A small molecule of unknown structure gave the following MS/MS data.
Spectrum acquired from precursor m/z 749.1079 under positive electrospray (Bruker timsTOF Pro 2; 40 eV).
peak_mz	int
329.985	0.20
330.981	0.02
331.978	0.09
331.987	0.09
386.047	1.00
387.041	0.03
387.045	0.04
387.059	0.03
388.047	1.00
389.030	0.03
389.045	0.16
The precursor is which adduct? [2M+Na]+. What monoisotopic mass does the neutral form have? 363.0582. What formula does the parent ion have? C32H36Br2N6NaO4+. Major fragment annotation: 386.047 C16H18BrN3NaO2+; 329.985 C12H10BrN3NaO2+. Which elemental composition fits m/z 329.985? C12H10BrN3NaO2+. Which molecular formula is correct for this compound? C16H18BrN3O2. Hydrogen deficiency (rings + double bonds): 9. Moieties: lactam, benzene ring, aryl bromide. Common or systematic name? 1-(2-bromophenyl)-3-(3-tert-butyl-1,2,4-oxadiazol-5-yl)pyrrolidin-2-one. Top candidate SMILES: CC(C)(C)c1noc(C2CCN(c3ccccc3Br)C2=O)n1.
